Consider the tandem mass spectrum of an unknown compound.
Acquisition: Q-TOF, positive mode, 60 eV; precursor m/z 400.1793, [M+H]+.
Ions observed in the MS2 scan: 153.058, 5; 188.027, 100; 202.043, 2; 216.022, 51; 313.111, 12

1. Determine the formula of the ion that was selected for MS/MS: C22H27ClN3O2+
2. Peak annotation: 313.111 C18H18ClN2O+; 216.022 C12H7ClNO+; 188.027 C11H7ClN+
3. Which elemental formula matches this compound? C22H26ClN3O2
4. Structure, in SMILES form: O=C(c1cc(-c2ccccn2)ccc1Cl)N1CCCCC1CN1CCOCC1
